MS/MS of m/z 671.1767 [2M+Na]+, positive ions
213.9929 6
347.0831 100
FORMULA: C18H16N2O2S
RDBE: 12
INSTRUMENT: Bruker timsTOF Pro 2
COLLISION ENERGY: 60 eV
CCS: 250.0
